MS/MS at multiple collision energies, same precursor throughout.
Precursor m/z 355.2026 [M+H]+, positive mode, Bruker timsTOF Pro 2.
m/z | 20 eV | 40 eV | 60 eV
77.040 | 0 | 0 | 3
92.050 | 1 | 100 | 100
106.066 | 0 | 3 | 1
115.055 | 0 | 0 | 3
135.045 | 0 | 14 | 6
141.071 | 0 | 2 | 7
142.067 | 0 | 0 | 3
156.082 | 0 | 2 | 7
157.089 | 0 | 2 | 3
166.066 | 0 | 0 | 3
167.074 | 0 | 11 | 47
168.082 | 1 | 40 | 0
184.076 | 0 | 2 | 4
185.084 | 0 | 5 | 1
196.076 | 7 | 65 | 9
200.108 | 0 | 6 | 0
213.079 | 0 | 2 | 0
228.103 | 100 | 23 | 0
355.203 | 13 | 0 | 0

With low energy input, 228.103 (C14H14NO2+) is the prominent product ion; with high energy input, 92.050 (C6H6N+) is.
Interpreted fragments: 228.103 C14H14NO2+, 196.076 C13H10NO+, 168.082 C12H10N+, 167.074 C12H9N+, 135.045 C8H7O2+, 92.050 C6H6N+
Suggest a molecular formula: C21H26N2O3
Record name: 4-[(2-methoxy-4-{[3-(oxolan-3-yl)azetidin-1-yl]methyl}phenoxy)methyl]pyridine
Structure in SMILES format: COc1cc(CN2CC(C3CCOC3)C2)ccc1OCc1ccncc1
